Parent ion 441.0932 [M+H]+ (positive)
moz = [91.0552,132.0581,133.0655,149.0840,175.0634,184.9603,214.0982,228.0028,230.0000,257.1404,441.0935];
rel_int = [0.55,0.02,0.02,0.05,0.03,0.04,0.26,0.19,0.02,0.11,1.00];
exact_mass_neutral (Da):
440.0848
Provide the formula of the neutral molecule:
C21H21BrN4O2
functional_groups:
urea, benzene ring, pyrazole, aryl bromide
Suggested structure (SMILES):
Cc1cc(NC(=O)N2CCOc3c(Br)cccc3C2)nn1Cc1ccccc1
Instrument:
Bruker timsTOF Pro 2
Which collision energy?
20/40/60 eV combined
Collision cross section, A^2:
197.3
